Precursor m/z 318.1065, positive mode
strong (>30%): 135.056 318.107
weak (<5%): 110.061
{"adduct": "[M+H]+", "neutral_mass": "317.0987", "formula": "C13H14F3N3O3", "smiles": "Cc1cnccc1NC(=O)N1CC(C(=O)O)C(C(F)(F)F)C1", "instrument": "Bruker timsTOF Pro 2", "collision_energy": "20 eV", "ccs": "170.1"}
